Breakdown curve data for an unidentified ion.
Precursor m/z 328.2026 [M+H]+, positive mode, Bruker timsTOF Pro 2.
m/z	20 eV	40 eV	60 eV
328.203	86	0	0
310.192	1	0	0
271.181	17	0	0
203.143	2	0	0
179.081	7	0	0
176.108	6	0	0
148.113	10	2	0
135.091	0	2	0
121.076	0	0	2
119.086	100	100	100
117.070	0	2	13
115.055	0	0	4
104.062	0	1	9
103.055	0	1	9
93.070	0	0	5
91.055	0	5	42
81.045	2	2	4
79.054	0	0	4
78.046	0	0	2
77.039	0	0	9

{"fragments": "148.113 C10H14N+; 119.086 C9H11+; 117.070 C9H9+; 91.055 C7H7+", "formula": "C19H25N3O2", "smiles": "N(C)(Cc1cccc(C)c1C)C(=O)C1CCCOC1c1cn[nH]c1"}
